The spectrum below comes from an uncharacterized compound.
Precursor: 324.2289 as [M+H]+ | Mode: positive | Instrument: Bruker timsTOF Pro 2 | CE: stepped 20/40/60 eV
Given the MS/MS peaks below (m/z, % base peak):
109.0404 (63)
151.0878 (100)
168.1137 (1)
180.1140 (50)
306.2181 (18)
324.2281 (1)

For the [M+H]+ case the neutral comes to 324.2289 - 1.0073 = 323.2216 Da.
Considering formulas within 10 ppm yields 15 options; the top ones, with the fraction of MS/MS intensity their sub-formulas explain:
C17H29N3O3 +2.3 ppm, 100%
C15H34NO4P -2.9 ppm, 99%
C16H34ClNO3 -3.4 ppm, 78%
C15H26FN7 -5.4 ppm, 92%
C17H29F4N -6.2 ppm, 22%
Result: C17H29N3O3 explains the most MS/MS signal at +2.3 ppm, RDBE 5.
Explaining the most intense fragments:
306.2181 C17H28N3O2+, loss of water (H2O)
180.1140 C9H14N3O+, loss of C8H16O2
151.0878 C8H11N2O+, loss of C9H19NO2
109.0404 C5H5N2O+, loss of C12H25NO2
Substructure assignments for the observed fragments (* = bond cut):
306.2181 *C1(C(C)(C)CNC(=O)c2cc(C)n(C(C)C)n2)CCOCC1
180.1140 *CNC(=O)c1cc(C)n(C(C)C)n1
151.0878 *C(=O)c1cc(C)n(C(C)C)n1
109.0404 *C(=O)c1cc(C)n(*)n1
ID: Cc1cc(C(=O)NCC(C)(C)C2(O)CCOCC2)nn1C(C)C  FORMULA: C17H29N3O3
